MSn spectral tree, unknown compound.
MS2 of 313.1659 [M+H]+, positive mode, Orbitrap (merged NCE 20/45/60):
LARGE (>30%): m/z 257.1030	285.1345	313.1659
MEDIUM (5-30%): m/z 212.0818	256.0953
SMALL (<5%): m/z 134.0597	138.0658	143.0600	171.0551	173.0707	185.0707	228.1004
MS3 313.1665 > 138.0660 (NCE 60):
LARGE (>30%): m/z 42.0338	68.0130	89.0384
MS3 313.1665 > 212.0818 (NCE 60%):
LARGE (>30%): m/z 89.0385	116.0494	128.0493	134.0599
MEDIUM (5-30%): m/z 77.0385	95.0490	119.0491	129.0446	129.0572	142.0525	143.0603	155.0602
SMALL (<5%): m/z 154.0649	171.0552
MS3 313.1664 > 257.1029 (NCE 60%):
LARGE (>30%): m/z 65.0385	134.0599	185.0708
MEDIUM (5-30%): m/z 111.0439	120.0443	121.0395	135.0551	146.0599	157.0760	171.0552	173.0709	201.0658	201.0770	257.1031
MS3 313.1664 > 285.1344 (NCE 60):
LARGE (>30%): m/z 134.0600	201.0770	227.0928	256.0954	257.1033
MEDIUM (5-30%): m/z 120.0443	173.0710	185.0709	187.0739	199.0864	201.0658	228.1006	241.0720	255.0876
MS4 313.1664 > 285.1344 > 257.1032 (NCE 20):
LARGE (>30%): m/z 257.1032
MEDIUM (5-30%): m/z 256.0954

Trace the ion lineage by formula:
C17H21N4O2+ -(C4H8)-> C13H13N4O2+
C17H21N4O2+ -(C2H4)-> C15H17N4O2+ -(C2H4)-> C13H13N4O2+
FORMULA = C17H20N4O2
SMILES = CCOc1ccc(-n2nc3c(OCC)nnc(C)c3c2C)cc1
